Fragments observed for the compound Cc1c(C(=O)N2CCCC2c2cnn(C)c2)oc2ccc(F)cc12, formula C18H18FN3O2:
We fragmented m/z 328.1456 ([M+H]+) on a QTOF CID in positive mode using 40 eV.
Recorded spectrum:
Strong, > 30 %	177.035
Medium, 5–30 %	135.093
Weak, ≤ 5 %	121.046
Ion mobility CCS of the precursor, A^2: 184.6
